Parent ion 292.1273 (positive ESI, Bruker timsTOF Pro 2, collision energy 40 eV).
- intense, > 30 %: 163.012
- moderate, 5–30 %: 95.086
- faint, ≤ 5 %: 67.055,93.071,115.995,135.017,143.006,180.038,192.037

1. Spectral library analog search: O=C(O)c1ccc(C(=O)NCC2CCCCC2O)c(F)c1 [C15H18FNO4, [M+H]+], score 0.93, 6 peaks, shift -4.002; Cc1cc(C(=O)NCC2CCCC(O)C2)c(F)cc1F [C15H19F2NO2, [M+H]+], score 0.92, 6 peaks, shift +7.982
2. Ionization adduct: [M+H]+
3. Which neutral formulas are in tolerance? C14H20ClF2NO (-0.4 ppm), C12H16F3N3O2 (+1.9 ppm), C17H19ClFN (+3.5 ppm), C14H23ClFNS (-8.1 ppm), C12H22ClN3OS (+9.7 ppm); 22 CHNOPSFCl formulas within 10 ppm
4. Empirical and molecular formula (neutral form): C12H16F3N3O2
5. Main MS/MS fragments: 180.038 C5H5F3N3O+, 163.012 C5H2F3N2O+, 143.006 C5HF2N2O+, 95.086 C7H11+, 67.055 C5H7+
6. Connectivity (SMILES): FC(F)(F)c1[nH]cnc1C(=O)NCC1CCCCC1O
